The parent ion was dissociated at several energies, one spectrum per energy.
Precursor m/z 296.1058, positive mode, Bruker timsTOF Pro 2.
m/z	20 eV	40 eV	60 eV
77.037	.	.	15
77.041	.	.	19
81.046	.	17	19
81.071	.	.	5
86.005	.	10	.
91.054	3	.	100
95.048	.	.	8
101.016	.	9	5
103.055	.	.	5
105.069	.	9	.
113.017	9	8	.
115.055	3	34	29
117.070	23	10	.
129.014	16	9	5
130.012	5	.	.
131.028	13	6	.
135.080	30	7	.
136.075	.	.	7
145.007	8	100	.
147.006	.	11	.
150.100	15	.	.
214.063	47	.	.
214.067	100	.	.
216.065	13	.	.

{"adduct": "[M+H]+", "fragments": "145.007 C4H5N2O2S+; 135.080 C9H11O+; 129.014 C4H5N2OS+; 117.070 C9H9+; 115.055 C9H7+; 91.054 C7H7+; 86.005 C3H4NS+; 81.046 C4H5N2+", "formula": "C13H17N3O3S", "smiles": "n1cn(C)cc1S(=O)(=O)N1CCCC1c1ccc(C)o1"}
